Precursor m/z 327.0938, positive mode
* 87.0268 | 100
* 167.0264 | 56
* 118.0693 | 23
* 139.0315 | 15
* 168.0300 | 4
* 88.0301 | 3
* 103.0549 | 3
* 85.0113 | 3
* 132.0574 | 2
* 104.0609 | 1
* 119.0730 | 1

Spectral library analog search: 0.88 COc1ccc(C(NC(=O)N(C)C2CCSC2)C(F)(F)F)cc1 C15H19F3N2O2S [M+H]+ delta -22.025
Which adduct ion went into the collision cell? [M+H]+
Formula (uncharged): C15H19ClN2O2S
Which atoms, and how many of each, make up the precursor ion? C15H20ClN2O2S+
Interpreted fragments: 167.0264 C9H8ClO+, 139.0315 C8H8Cl+, 118.0693 C5H12NS+, 103.0549 C8H7+, 87.0268 C4H7S+
Report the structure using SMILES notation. CN(C(=O)NCc1cc(Cl)cc2c1OCC2)C1CCSC1
Can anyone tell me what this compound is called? 1-[(5-chloro-2,3-dihydro-1-benzofuran-7-yl)methyl]-3-methyl-3-(thiolan-3-yl)urea
Instrument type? Bruker timsTOF Pro 2
CE: 40 eV
CCS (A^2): 173.4
